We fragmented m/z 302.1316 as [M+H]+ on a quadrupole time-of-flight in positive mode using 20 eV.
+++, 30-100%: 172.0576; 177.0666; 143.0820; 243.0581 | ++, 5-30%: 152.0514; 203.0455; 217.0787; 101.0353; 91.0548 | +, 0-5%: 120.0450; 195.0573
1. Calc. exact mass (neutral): 301.1238
2. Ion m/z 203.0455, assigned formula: C10H7N2O3+
3. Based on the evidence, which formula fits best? C13H17F2N3O3
4. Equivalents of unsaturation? 6
5. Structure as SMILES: CC(C)NC(=O)NC(=O)CNc1ccccc1OC(F)F
6. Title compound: 1-(2-{[2-(difluoromethoxy)phenyl]amino}acetyl)-3-(propan-2-yl)urea
